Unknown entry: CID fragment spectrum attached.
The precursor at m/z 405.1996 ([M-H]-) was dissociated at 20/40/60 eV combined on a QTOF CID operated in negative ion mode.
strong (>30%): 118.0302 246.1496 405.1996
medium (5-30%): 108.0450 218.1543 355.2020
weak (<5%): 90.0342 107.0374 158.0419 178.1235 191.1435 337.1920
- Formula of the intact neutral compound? C22H28F2N2O3
- Inferred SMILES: O=C(CCCNC(=O)C12CC3CC(CC(C3)C1)C2)Nc1ccccc1OC(F)F
- Name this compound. 4-[(adamantan-1-yl)formamido]-N-[2-(difluoromethoxy)phenyl]butanamide
